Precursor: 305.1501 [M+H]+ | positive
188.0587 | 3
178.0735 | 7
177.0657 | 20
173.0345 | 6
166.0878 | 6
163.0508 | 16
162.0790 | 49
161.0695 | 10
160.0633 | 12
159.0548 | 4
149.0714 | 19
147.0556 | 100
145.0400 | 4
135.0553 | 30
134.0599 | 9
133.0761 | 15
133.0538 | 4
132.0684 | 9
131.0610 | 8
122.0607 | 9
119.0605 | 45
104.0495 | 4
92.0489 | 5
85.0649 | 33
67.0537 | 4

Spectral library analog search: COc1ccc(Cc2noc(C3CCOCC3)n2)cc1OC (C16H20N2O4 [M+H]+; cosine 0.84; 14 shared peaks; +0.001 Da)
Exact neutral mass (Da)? 304.1423
Neutral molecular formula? C16H20N2O4
double_bond_equivalents: 8
Detected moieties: methoxy, benzene ring
SMILES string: C1CC(C)C(c2nc(Cc3ccc(OC)c(OC)c3)no2)O1
Instrument: Bruker timsTOF Pro 2
Energy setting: 60 eV
CCS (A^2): 174.9
